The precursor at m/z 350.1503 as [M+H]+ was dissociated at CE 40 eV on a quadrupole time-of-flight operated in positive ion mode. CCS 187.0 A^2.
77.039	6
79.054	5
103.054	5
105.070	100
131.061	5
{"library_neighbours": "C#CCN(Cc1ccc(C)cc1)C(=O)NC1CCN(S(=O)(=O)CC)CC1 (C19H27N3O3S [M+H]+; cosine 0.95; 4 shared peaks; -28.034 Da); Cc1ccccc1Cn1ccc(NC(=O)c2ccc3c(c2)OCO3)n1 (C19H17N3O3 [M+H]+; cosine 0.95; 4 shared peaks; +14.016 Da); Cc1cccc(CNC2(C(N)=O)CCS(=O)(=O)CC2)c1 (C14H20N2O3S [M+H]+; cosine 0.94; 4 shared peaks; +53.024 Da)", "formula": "C20H19N3O3", "fragments": "131.061 C8H7N2+; 105.070 C8H9+; 103.054 C8H7+; 79.054 C6H7+; 77.039 C6H5+", "groups": "ester; amide; methoxy; benzene ring", "smiles": "COC(=O)CN(Cc1ccccc1C)C(=O)c1cnc2ccccc2n1"}
